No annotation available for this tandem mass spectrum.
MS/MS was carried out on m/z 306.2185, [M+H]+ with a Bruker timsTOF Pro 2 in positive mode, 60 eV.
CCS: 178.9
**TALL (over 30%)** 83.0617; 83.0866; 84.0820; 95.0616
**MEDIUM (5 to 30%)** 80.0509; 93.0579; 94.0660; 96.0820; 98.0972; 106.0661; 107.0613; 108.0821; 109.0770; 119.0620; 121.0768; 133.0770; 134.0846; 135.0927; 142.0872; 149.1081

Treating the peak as [M+H]+ leaves a neutral of 306.2185 - 1.0073 = 305.2112 Da.
Note: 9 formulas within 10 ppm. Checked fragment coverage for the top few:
C10H27N9S +0.7 ppm, 78%
C14H28FN3O3 -0.8 ppm, 55%
C17H27N3O2 +2.9 ppm, 100%
C10H24FN9O +8.0 ppm, 79%
C12H25F2N7 -8.9 ppm, 76%
The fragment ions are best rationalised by C17H27N3O2 (delta +2.9 ppm, RDBE 6).
Which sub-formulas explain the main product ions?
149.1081 C9H13N2+, loss of C8H15NO2
95.0616 C5H7N2+, loss of C12H21NO2
84.0820 C5H10N+, loss of C12H18N2O2; tetrahydropyridinium (piperidine type)
83.0866 C6H11+, loss of C11H17N3O2
83.0617 C4H7N2+, loss of C13H21NO2
Substructure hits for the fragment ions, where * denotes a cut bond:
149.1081 *CCCCC(*)c1ccnn1C
95.0616 *C(*)c1ccnn1C
84.0820 *C1CCCCN1*
83.0866 *C1CCCCC1
These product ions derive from Cn1nccc1C1CCCCN1C(=O)COC1CCCCC1, molecular formula C17H27N3O2.
